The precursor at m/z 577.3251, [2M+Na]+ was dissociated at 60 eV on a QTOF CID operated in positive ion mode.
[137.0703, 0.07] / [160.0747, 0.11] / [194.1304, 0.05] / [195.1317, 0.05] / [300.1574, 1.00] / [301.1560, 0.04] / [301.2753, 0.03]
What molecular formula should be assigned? C16H23NO3
Formula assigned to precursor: C32H46N2NaO6+
Top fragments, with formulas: 300.1574 C16H23NNaO3+, 160.0747 C10H10NO+
Which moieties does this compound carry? carboxylic acid; amide; piperidine
Q: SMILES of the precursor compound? O=C(O)C1CC12CCN(C(=O)CC1=CCCCC1)CC2
